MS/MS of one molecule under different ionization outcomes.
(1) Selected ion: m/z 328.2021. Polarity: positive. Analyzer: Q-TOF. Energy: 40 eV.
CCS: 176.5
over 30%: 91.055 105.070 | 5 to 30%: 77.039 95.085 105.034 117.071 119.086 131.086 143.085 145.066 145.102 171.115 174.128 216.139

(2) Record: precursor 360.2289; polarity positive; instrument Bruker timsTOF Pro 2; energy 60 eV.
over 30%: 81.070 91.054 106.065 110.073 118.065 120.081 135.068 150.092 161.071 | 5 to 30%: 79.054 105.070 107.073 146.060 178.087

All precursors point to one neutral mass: 359.2210 from 328.2021 as [M+H-CH3OH]+, 359.2216 from 360.2289 as [M+H]+.
{"formula": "C20H29N3O3", "fragments": "from the [M+H-CH3OH]+ precursor, 105.070 C8H9+; 105.034 C7H5O+; 95.085 C7H11+; 91.055 C7H7+; 77.039 C6H5+", "smiles": "COCC(=O)Nc1cccc(CNC(=O)N2CC3CCCCCCC32)c1"}
